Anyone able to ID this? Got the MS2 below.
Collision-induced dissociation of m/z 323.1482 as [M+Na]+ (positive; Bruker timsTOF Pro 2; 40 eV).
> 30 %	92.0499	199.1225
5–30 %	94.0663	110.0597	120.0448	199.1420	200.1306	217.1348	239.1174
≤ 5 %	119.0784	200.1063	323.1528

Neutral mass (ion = [M+Na]+): 323.1482 - 22.9892 = 300.1590 Da.
Mass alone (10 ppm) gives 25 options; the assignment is C16H20N4O2, error +1.2 ppm, RDBE 9.
Fragment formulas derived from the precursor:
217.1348 C13H17N2O+, loss of C3H3N2NaO
200.1306 C13H16N2+, loss of C3H4N2NaO2
200.1063 C13H14NO+, loss of C3H6N3NaO
199.1225 C13H15N2+, loss of C3H5N2NaO2
120.0448 C7H6NO+, loss of C9H14N3NaO
94.0663 C6H8N+, loss of C10H12N3NaO2
92.0499 C6H6N+, loss of C10H14N3NaO2
For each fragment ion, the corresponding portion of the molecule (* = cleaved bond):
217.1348 *C1(NC(=O)c2cccc(C)n2)CCCCC1
120.0448 *C(=O)c1cccc(C)n1
94.0663 *c1cccc(C)n1
92.0499 *c1cccc(C)n1
Identified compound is 6-methyl-N-[1-(5-methyl-1,2,4-oxadiazol-3-yl)cyclohexyl]pyridine-2-carboxamide; C16H20N4O2; Cc1cccc(C(=O)NC2(c3noc(C)n3)CCCCC2)n1
